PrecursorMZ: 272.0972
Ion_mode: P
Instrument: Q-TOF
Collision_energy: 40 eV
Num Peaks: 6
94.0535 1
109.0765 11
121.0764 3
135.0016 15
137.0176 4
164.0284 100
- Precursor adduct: [M+H]+
- Possible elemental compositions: C8H16F2N3O3P (+0.7 ppm), C13H13N5S (+2.8 ppm), C10H11F2N5O2 (+6.8 ppm), C10H17N5S2 (-9.6 ppm); 24 CHNOPSFCl formulas within 10 ppm
- Provide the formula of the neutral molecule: C13H13N5S
- Top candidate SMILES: Cn1cnc2c1CCN(c1ncnc3ccsc13)C2
